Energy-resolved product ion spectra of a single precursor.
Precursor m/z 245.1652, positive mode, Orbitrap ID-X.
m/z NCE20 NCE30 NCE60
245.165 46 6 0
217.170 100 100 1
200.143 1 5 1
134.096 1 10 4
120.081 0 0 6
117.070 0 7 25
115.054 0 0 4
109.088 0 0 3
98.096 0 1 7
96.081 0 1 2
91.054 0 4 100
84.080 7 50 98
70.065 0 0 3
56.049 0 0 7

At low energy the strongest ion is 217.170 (C14H21N2+), but at high energy 91.054 (C7H7+) outgrows it.
adduct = [M+H]+
fragments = 217.170 C14H21N2+, 117.070 C9H9+, 91.054 C7H7+, 84.080 C5H10N+
formula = C15H20N2O
smiles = C1CCCC2C(=O)NC(Cc3ccccc3)CN12
name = Verruculotoxin
